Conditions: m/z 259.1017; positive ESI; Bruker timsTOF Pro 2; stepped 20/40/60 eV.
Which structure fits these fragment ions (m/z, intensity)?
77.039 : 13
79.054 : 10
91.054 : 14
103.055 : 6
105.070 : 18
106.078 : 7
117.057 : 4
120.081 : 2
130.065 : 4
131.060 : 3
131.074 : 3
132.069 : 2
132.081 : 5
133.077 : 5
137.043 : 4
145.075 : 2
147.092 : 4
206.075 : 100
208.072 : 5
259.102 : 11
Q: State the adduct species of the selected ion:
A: [M+H]+
Q: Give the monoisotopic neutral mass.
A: 258.0939
Q: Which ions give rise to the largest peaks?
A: 206.075 C10H12N3S+; 105.070 C8H9+; 91.054 C7H7+
Q: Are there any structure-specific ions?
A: 77.039 = phenyl
Q: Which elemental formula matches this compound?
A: C13H14N4S
Q: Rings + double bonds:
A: 9
Q: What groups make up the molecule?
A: nitrile, thioether, benzene ring
Q: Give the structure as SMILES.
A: c1(SCCC#N)nncn1-c1cc(C)ccc1C
Q: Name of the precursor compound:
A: 3-{[4-(2,5-dimethylphenyl)-4H-1,2,4-triazol-3-yl]sulfanyl}propanenitrile
